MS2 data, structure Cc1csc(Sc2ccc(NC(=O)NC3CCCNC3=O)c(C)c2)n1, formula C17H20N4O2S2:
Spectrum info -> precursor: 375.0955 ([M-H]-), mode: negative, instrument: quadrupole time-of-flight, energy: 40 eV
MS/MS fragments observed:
> 30 %: 98.0077 [C4H4NS-] / 113.0720 [C5H9N2O-] / 139.0508 [C6H7N2O2-] / 235.0361 [C11H11N2S2-]. ≤ 5 %: 131.0633.
Ion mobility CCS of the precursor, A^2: 200.0
